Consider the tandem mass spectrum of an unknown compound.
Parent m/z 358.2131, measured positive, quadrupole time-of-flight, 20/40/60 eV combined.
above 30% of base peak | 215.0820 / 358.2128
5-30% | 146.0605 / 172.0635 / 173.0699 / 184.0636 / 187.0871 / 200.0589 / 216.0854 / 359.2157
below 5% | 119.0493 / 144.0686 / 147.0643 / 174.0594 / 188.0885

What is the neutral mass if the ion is [M+H]+? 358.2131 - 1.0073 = 357.2058 Da.
A 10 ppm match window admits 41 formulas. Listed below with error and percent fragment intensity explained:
C11H29FN7O3P +1.3 ppm, 34%
C20H27N3O3 +1.6 ppm, 72%
C10H25F2N9O3 +2.7 ppm, 42%
C16H23N9O +9.1 ppm, 37%
Since C20H27N3O3 explains more fragment intensity than any rival, it was chosen (+1.6 ppm, RDBE 9).
Interpreting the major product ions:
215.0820 C12H11N2O2+, loss of C8H17NO
200.0589 C11H8N2O2+, loss of C9H20NO
187.0871 C11H11N2O+, loss of C9H17NO2
184.0636 C11H8N2O+, loss of C9H20NO2
172.0635 C10H8N2O+, loss of C10H20NO2
144.0686 C9H8N2+, loss of C11H20NO3
Annotation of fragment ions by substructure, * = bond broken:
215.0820 *C(=O)c1cc(C)n(-c2ccc(OC)cc2)n1
187.0871 *c1cc(C)n(-c2ccc(OC)cc2)n1
184.0636 *C(=O)c1cc(C)n(-c2ccc(*)cc2)n1
Everything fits 2-tert-butyl-4-[1-(4-methoxyphenyl)-5-methyl-1H-pyrazole-3-carbonyl]morpholine, C20H27N3O3, SMILES c1cc(-n2nc(C(=O)N3CCOC(C(C)(C)C)C3)cc2C)ccc1OC.
